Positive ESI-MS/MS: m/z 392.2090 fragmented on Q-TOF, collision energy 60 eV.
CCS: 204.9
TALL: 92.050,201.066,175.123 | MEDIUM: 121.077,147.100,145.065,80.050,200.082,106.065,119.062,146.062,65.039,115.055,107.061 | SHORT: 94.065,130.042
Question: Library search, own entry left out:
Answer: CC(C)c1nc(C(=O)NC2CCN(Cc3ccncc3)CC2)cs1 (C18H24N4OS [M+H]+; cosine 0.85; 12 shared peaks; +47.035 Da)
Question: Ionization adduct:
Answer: [M+H]+
Question: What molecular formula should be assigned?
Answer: C22H25N5O2
Question: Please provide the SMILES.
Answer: c1(-c2cccc(OC)c2)cc(C(=O)NC2CCN(Cc3ccncc3)CC2)[nH]n1
